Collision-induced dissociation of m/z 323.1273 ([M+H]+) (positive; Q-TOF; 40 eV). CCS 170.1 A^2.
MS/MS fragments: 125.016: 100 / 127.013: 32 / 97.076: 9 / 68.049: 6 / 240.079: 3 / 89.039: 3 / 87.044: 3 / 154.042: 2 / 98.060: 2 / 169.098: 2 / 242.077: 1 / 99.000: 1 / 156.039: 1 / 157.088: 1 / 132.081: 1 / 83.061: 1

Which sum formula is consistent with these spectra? C15H19ClN4O2
Inferred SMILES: Cn1cc(CN(CCCC(=O)O)Cc2ccccc2Cl)nn1
